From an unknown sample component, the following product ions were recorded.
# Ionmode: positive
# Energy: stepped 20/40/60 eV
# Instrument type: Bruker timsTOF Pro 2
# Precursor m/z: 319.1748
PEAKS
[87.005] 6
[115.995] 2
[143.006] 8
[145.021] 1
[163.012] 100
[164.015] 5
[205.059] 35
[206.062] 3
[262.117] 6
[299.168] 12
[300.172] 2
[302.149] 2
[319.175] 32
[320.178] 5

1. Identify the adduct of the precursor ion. [M+H]+
2. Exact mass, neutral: 318.1667
3. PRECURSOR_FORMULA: C14H22F3N4O+
4. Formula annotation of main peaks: 299.168 C14H21F2N4O+; 262.117 C11H15F3N3O+; 205.059 C8H8F3N2O+; 163.012 C5H2F3N2O+; 143.006 C5HF2N2O+
5. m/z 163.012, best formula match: C5H2F3N2O+
6. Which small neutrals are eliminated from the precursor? FH (hydrogen fluoride) to 299.168
7. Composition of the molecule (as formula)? C14H21F3N4O
8. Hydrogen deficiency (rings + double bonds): 5
9. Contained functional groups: amide, secondary amine, piperazine, pyrazole, trifluoromethyl
10. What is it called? 3,5-dimethyl-1-[1-(propan-2-yl)-5-(trifluoromethyl)-1H-pyrazole-4-carbonyl]piperazine
11. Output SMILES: CC(C)n1ncc(C(=O)N2CC(C)NC(C)C2)c1C(F)(F)F
